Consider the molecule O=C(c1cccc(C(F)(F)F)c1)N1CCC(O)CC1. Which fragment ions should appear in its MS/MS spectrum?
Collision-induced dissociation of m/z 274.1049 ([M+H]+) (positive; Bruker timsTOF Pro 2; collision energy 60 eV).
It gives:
Abundant, above 30% of base peak: 145.0267 [C7H4F3+]
Less abundant, 5-30%: 95.0301,125.0206,173.0253
